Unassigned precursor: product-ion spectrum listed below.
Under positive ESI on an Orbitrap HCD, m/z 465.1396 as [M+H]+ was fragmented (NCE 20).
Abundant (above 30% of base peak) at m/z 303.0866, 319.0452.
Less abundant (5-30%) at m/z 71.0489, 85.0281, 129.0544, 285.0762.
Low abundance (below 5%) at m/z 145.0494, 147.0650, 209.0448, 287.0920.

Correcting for [M+H]+, the parent compound comes out at 465.1396 - 1.0073 = 464.1323 Da.
Within 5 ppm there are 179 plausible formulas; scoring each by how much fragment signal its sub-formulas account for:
C18H21ClN8O5 0.0 ppm, 100%
C17H21N8O6P +0.3 ppm, 100%
C22H24O11 +1.0 ppm, 100%
Parsimony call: C22H24O11 (+1.0 ppm, RDBE 11) beats C18H21ClN8O5, which covers the fragments equally but needs more heteroatom kinds.
Interpreting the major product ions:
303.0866 C16H15O6+, loss of an anhydrohexose (C6H10O5)
285.0762 C16H13O5+, loss of a hexose (C6H12O6)
129.0544 C6H9O3+, loss of C16H16O8
85.0281 C4H5O2+, loss of C18H20O9
71.0489 C4H7O+, loss of C18H18O10
Fragment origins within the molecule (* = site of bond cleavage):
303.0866 *OC1C=CC(O)(c2cc(=O)c3c(O)cc(OC)cc3o2)C=C1
285.0762 *C1C=CC(O)(c2cc(=O)c3c(O)cc(OC)cc3o2)C=C1
Record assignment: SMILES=COc1cc(O)c2c(=O)cc(C3(O)C=CC(OC4OC(CO)C(O)C(O)C4O)C=C3)oc2c1; formula=C22H24O11
